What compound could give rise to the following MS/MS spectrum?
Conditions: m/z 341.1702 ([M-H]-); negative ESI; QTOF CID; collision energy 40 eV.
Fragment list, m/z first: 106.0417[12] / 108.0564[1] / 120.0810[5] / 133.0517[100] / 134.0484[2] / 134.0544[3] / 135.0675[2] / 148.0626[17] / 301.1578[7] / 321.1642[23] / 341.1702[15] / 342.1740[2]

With [M-H]- as the ion type, we get M = 341.1702 + 1.0073 = 342.1775.
Note: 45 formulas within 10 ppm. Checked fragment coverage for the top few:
C15H21F3N6 -1.5 ppm, 83%
C12H22N8O4 +3.1 ppm, 71%
C17H22N6O2 -8.6 ppm, 71%
Unlike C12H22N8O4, C15H21F3N6 can explain m/z 321.1642, namely as C15H19F2N6-.
C15H21F3N6 (-1.5 ppm, RDBE 7) gives the best fit to the product ions.
Fragment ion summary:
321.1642 C15H19F2N6-, loss of hydrogen fluoride (FH)
301.1578 C15H18FN6-, loss of F2H2
148.0626 C6H6N5-, loss of C9H14F3N
133.0517 C6H5N4-, loss of C9H15F3N2
120.0810 C8H10N-, loss of C7H10F3N5
Which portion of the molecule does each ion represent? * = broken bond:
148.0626 *Nc1ccc2nnc(C)n2n1
133.0517 *c1ccc2nnc(C)n2n1
Conclusion: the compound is Cc1nnc2ccc(NCCC3CCN(CC(F)(F)F)CC3)nn12, formula C15H21F3N6.
